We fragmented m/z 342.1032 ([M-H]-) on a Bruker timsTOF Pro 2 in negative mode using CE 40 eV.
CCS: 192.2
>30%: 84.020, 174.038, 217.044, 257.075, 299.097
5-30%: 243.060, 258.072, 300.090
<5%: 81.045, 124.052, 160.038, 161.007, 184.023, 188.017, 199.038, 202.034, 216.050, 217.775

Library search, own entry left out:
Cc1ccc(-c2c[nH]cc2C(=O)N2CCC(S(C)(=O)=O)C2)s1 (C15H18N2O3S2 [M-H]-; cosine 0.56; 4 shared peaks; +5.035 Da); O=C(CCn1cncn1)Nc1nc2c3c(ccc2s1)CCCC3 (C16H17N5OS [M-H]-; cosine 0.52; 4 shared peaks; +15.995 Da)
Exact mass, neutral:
343.1103
Write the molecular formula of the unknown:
C16H17N5O2S
Assign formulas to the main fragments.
217.044 C11H9N2OS-; 174.038 C10H8NS-; 84.020 C2H2N3O-
What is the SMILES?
Cc1nc(-c2ccc(C(=O)NCCCn3cn[nH]c3=O)cc2)cs1
